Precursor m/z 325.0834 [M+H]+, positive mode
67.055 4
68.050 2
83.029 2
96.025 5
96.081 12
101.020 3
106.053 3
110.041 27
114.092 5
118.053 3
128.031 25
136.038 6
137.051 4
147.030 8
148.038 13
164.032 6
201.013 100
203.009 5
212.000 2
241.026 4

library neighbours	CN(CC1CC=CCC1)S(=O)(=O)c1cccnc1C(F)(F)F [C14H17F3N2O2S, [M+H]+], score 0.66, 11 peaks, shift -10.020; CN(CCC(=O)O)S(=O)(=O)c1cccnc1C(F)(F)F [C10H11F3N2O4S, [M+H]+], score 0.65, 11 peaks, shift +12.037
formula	C12H15F3N2O3S
precursor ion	C12H16F3N2O3S+
fragments	201.013 C7H6FN2O2S+, 148.038 C6H5F3N+, 96.081 C6H10N+
groups	alcohol, sulfonamide, pyridine, trifluoromethyl
smiles	CN(CC1(O)CCC1)S(=O)(=O)c1cccnc1C(F)(F)F
name	N-[(1-hydroxycyclobutyl)methyl]-N-methyl-2-(trifluoromethyl)pyridine-3-sulfonamide
instrument	Bruker timsTOF Pro 2
collision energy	40 eV
ccs	162.3
